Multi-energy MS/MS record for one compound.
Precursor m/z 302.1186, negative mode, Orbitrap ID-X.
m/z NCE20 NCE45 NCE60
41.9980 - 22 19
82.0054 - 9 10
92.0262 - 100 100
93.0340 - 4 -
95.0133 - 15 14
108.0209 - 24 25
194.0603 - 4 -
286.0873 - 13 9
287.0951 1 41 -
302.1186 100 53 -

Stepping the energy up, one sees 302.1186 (C20H16NO2-) lose its lead to 92.0262 (C6H4O-).
{"adduct": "[M-H]-", "fragments": "287.0951 C19H13NO2-, 286.0873 C19H12NO2-, 92.0262 C6H4O-, 41.9980 CNO-", "formula": "C20H17NO2", "name": "N-[1,1'-biphenyl]-3-yl-3-methoxybenzamide", "smiles": "c1c(OC)cccc1C(=O)Nc1cccc(-c2ccccc2)c1"}
